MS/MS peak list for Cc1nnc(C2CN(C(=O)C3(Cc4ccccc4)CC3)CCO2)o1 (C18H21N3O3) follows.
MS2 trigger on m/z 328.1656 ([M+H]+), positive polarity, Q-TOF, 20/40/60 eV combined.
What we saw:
328.166 164
170.094 84
159.082 999
131.087 773
129.071 150
128.063 26
117.070 122
116.063 158
115.055 100
103.055 107
91.055 962
Ion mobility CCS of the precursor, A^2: 166.7
